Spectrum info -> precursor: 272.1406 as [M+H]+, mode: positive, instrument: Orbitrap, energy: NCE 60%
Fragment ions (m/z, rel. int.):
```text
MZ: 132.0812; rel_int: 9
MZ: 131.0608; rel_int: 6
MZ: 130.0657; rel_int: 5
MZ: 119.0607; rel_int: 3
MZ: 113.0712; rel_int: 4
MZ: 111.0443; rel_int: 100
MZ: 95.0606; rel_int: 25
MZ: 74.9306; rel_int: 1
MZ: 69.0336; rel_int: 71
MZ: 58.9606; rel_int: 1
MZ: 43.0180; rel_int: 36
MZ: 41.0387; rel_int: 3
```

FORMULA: C15H17N3O2
SMILES: CC1=C(C(=O)N(C)Cc2nc3ccccc3[nH]2)CCO1
